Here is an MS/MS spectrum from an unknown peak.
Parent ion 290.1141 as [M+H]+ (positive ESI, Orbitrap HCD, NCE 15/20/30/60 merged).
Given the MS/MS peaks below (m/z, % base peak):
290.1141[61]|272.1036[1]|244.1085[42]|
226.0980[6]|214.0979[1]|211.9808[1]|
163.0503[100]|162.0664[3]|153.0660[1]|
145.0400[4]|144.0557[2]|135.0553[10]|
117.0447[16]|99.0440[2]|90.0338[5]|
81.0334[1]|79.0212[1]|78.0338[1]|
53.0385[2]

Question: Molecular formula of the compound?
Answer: C14H15N3O4
Question: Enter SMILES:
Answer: O=C(NC1(C(=O)O)CCOCC1)c1cn2ccccc2n1
